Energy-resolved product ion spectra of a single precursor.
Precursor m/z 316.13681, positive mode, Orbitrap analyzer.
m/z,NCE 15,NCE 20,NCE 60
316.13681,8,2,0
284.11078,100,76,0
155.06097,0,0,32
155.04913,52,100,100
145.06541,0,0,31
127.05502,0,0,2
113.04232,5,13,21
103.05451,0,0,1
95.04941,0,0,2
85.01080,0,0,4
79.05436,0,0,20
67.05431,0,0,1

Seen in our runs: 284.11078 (C17H18NOS+) tops the low-energy scan, 155.04913 (C11H7O+) tops the high-energy scan.
1. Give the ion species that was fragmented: [M+H]+
2. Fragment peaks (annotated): 284.11078 C17H18NOS+, 155.04913 C11H7O+, 113.04232 C6H9S+, 79.05436 C6H7+
3. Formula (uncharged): C18H21NO2S
4. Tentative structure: COC1(CNC(=O)c2cccc3ccccc23)CCSCC1
